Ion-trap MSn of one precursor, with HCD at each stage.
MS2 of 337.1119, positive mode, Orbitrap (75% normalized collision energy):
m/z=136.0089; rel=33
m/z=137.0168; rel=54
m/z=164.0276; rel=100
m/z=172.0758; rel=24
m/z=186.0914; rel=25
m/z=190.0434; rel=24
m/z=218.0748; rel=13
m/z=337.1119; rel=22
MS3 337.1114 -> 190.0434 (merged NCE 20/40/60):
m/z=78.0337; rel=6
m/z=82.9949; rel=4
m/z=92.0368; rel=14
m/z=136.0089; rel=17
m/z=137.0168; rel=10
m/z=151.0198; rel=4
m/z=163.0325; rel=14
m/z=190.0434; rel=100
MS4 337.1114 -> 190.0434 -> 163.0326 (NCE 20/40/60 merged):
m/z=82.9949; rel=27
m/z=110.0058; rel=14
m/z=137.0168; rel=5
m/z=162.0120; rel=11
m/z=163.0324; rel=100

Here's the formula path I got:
C18H17N4OS+ -(C9H9NO)-> C9H8N3S+ -(CHN)-> C8H7N2S+
1. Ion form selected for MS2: [M+H]+
2. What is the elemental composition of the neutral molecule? C18H16N4OS
3. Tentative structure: c1ccc2oc(C3CCCN(c4nc5cnccc5s4)C3)nc2c1
